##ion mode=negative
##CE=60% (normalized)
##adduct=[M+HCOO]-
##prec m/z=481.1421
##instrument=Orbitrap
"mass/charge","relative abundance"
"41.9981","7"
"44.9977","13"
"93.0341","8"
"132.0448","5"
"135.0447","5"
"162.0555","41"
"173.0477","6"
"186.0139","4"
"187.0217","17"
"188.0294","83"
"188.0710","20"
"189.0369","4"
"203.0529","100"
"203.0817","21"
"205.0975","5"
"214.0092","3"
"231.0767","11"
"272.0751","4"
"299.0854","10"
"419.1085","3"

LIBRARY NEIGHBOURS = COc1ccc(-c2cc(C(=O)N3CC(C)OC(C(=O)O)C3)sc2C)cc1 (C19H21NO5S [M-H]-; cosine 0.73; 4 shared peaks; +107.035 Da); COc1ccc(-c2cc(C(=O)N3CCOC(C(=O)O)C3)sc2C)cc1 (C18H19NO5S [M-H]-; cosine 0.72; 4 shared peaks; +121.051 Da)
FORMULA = C24H24N2O4S
FRAGMENTS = 203.0529 C12H11OS-; 188.0294 C11H8OS-; 162.0555 C9H8NO2-
GROUPS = amide, phenol, methoxy, benzene ring, piperazine, thiophene
SMILES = COc1ccc(-c2cc(C(=O)N3CCN(C(=O)c4cccc(O)c4)CC3)sc2C)cc1
